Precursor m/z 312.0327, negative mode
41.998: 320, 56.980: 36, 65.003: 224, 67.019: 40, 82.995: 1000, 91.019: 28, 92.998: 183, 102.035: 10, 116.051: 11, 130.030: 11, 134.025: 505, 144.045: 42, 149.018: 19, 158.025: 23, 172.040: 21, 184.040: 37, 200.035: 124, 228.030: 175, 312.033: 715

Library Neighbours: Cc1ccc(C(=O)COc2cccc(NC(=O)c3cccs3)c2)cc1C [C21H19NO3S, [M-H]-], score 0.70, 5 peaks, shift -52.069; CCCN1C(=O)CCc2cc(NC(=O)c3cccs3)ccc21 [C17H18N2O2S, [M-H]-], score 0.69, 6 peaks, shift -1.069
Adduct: [M-H]-
Candidate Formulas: C6H15ClF2N3O5P (-2.0 ppm), C16H11NO4S (-2.9 ppm), C14H5F2N5O2 (-3.7 ppm); 33 CHNOPSFCl formulas within 5 ppm
Formula: C16H11NO4S
Fragments: 134.025 C7H4NO2-; 82.995 C4H3S-; 41.998 CNO-
Smiles: O=C(Oc1cccc(NC(=O)c2cccs2)c1)c1ccco1
Instrument: Orbitrap ID-X, MSn scans merged into one pseudo-MS2
Collision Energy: stepped or merged NCE 20/30/40/60
